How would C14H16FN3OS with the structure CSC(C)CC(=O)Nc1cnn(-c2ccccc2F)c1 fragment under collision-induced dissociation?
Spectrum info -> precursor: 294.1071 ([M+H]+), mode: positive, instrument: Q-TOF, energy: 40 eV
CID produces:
[75.027, 100]
[122.040, 79]
[124.056, 50]
[151.067, 33]
[161.051, 28]
[176.062, 30]
[178.078, 37]
[204.057, 35]
Collision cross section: 170.9
